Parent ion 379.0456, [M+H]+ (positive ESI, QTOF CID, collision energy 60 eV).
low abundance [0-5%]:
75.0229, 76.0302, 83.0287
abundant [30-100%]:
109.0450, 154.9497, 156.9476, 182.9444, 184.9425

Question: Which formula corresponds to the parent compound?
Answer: C17H16BrFN2O2
Question: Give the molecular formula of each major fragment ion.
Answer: 182.9444 C7H4BrO+, 109.0450 C7H6F+, 76.0302 C6H4+, 75.0229 C6H3+
Question: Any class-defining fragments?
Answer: 109.0450 = fluorobenzyl
Question: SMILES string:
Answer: O=C(CCNC(=O)c1ccc(Br)cc1)NCc1ccccc1F
